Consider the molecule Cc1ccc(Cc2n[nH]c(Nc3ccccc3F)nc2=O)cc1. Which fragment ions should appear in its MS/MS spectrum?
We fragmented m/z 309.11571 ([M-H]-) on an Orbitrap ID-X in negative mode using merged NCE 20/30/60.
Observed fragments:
Low, 0-5%:
131.04909, 41.99830 [CNO-], 130.06633, 231.09323, 156.04461
Mid, 5-30%:
117.04594, 233.10901
High, 30-100%:
158.03605, 309.11498 [C17H14FN4O-], 289.10961 [C17H13N4O-], 135.03657
